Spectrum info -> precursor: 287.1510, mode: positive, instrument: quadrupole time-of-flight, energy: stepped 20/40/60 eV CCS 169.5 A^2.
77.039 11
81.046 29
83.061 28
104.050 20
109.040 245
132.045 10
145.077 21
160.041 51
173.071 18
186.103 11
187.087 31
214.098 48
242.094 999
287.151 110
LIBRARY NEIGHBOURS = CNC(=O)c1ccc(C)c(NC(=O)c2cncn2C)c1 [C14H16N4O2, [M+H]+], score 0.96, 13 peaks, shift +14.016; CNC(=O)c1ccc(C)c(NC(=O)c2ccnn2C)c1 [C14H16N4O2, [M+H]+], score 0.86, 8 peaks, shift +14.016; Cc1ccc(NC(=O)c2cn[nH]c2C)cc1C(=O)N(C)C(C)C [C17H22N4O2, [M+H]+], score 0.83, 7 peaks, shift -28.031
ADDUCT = [M+H]+
FORMULA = C15H18N4O2
FRAGMENTS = 242.094 C13H12N3O2+, 160.041 C9H6NO2+, 109.040 C5H5N2O+
SMILES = c1(NC(=O)c2cncn2C)cc(C(=O)NCC)ccc1C
